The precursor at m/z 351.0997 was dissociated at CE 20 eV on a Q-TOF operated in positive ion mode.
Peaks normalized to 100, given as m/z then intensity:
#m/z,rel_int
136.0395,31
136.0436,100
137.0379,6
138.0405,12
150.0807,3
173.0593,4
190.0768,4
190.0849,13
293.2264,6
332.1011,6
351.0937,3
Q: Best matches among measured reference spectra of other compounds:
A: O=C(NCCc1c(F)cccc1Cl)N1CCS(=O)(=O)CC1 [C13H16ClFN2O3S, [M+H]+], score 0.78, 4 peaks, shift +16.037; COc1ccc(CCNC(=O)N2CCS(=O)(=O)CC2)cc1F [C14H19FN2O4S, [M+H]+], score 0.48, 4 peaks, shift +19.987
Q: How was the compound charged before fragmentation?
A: [M+H]+
Q: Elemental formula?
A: C14H17F3N2O3S
Q: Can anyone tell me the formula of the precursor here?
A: C14H18F3N2O3S+
Q: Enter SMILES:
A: O=C(NC1CCS(=O)(=O)C1)NC(Cc1ccccc1)C(F)(F)F
